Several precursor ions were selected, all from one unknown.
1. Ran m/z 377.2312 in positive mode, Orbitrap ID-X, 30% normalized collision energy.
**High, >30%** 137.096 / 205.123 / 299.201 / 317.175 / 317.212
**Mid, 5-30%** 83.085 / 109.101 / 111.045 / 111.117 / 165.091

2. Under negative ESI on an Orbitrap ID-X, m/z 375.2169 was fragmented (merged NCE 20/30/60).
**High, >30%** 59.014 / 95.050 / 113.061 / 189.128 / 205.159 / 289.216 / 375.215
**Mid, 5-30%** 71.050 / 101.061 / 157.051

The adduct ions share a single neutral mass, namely 376.2239 from 377.2312 as [M+H]+, 376.2242 from 375.2169 as [M-H]-.
- Formula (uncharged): C22H32O5
- What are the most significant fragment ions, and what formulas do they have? from the [M+H]+ precursor, 317.212 C20H29O3+; 317.175 C19H25O4+; 299.201 C20H27O2+; 205.123 C13H17O2+; 137.096 C9H13O+
- npclassifier: Terpenoids > Diterpenoids > Labdane diterpenoids
- Candidate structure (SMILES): CC(=O)OCC(=CC(=O)O)CCC1C(C)=CC(=O)C2C(C)(C)CCCC12C
- Best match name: 16-Acetoxy-6-oxo-7,13-labdadien-15-oic acid
- Organisms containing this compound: Acritopappus confertus
